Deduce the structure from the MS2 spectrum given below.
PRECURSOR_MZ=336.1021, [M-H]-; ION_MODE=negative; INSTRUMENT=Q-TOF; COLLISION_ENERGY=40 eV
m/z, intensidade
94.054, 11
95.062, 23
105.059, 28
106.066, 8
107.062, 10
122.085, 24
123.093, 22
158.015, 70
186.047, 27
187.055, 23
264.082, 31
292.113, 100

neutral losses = CO2 (carbon dioxide) to 292.113
formula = C15H19N3O4S
groups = carboxylic acid; aniline nitrogen; sulfonamide; benzene ring; pyrazole
smiles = CCn1nc(C)c(S(=O)(=O)Nc2ccc(C(=O)O)c(C)c2)c1C
